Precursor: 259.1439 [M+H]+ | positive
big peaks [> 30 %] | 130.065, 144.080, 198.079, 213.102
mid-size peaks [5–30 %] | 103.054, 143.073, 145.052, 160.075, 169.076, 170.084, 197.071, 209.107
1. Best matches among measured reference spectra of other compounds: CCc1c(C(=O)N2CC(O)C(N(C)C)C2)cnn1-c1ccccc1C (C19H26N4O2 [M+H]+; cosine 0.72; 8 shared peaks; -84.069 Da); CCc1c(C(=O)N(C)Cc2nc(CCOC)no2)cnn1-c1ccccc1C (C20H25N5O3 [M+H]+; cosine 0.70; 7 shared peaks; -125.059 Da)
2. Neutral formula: C15H18N2O2
3. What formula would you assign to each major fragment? 213.102 C13H13N2O+; 198.079 C12H10N2O+; 197.071 C12H9N2O+; 170.084 C11H10N2+; 169.076 C11H9N2+; 160.075 C10H10NO+; 145.052 C9H7NO+; 130.065 C9H8N+
4. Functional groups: alcohol, methoxy, benzene ring, pyridine, piperidine
5. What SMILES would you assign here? n1ccc2c(OC)cccc2c1N1CCCC(O)C1
6. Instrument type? Orbitrap ID-X
7. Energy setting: 60% (normalized)
